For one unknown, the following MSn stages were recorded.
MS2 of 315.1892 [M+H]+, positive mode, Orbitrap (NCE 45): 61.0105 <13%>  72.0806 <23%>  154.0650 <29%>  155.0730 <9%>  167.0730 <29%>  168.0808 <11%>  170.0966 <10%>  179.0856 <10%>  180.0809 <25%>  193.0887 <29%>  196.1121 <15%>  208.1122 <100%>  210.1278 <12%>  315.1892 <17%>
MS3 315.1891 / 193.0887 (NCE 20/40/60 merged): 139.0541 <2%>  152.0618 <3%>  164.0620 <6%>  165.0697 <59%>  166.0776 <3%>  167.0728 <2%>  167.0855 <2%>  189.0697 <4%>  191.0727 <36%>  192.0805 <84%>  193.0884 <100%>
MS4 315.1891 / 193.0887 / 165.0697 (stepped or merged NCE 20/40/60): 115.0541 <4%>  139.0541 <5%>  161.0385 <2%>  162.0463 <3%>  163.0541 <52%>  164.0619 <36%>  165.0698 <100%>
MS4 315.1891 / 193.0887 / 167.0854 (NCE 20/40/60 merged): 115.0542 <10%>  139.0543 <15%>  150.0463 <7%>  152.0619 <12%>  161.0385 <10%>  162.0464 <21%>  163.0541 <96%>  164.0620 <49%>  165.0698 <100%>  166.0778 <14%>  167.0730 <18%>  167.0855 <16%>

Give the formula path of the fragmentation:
C19H27N2S+, minus C5H16NS gives C14H11N+, minus CH2N gives C13H9+
C19H27N2S+, minus C5H16NS gives C14H11N+, minus CN gives C13H11+
Anyone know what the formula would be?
C19H26N2S
Putative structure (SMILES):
CCCN1CC(CSC)CC2c3cccc4[nH]cc(c34)CC21
Record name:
pergolide
